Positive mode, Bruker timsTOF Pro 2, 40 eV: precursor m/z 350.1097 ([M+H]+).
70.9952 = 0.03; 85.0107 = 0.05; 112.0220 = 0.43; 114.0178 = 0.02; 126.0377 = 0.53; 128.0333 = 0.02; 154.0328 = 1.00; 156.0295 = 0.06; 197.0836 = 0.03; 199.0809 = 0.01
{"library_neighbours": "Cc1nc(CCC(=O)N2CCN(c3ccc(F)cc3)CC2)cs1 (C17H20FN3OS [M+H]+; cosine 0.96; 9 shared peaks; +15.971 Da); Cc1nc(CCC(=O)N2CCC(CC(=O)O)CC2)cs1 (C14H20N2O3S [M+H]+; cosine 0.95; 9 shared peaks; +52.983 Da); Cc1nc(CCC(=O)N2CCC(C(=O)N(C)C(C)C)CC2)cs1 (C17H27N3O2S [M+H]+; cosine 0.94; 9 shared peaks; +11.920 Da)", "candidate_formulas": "C17H20ClN3OS (+2.5 ppm), C16H20N3O2PS (+3.0 ppm), C12H20ClF4N3S (+6.2 ppm), C18H15N5OS (+7.7 ppm), C10H21ClFN3O7 (-8.0 ppm); 87 CHNOPSFCl formulas within 10 ppm", "formula": "C17H20ClN3OS", "smiles": "Cc1nc(CCC(=O)N2CCN(c3ccc(Cl)cc3)CC2)cs1", "name": "1-[4-(4-chlorophenyl)piperazin-1-yl]-3-(2-methyl-1,3-thiazol-4-yl)propan-1-one"}
